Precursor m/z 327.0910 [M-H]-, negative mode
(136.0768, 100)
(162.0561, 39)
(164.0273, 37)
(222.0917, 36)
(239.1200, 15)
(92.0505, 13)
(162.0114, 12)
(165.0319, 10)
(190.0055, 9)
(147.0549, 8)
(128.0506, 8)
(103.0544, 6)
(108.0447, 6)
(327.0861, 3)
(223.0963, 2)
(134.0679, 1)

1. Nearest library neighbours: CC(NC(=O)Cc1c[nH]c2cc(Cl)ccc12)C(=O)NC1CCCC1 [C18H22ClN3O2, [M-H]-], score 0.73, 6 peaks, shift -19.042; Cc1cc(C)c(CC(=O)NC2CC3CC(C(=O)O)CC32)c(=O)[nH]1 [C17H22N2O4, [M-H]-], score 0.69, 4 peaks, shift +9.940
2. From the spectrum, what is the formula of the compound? C18H17ClN2O2
3. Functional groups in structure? amide; phenol; benzene ring; indole; aryl chloride
4. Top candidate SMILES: Cc1ccc(NC(=O)Cc2c[nH]c3cc(Cl)ccc23)c(C)c1O
5. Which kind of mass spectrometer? Bruker timsTOF Pro 2
6. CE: 40 eV
7. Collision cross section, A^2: 190.3
